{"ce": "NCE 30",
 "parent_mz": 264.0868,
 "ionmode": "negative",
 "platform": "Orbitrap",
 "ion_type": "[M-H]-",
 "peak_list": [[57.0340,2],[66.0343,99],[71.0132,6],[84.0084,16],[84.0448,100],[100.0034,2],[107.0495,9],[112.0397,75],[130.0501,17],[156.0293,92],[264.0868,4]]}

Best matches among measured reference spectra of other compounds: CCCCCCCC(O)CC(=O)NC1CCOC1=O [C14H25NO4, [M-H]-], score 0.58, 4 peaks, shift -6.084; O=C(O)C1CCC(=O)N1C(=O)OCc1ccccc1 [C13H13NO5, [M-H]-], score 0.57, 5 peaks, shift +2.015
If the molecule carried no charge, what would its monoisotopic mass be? 265.0950
Empirical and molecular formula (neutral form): C13H15NO5
Which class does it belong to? Carboxylic acids and derivatives
Anyone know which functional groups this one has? carboxylic acid; alcohol; carbamate; benzene ring; pyrrolidine
What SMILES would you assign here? O=C(O)C1CC(O)CN1C(=O)OCc1ccccc1
